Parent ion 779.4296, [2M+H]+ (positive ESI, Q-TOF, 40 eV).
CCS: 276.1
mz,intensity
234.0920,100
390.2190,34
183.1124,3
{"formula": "C24H27N3O2", "fragments": "390.2190 C24H28N3O2+, 234.0920 C16H12NO+", "smiles": "CC(=O)N1CCN(C(=O)c2cn(Cc3ccccc3)c3ccccc23)C(C)(C)C1"}
